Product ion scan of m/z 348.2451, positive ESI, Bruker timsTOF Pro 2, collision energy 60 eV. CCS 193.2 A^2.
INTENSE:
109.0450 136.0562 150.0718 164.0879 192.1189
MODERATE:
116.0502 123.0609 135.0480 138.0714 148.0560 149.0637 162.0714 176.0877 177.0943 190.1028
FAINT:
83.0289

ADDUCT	[M+H]+
NEUTRAL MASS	347.2373
FORMULA	C20H30FN3O
FRAGMENTS	192.1189 C12H15FN+, 164.0879 C10H11FN+, 136.0562 C8H7FN+
SMILES	CC(=O)NC1CCC(NC2CCCN(c3cc(C)ccc3F)C2)CC1
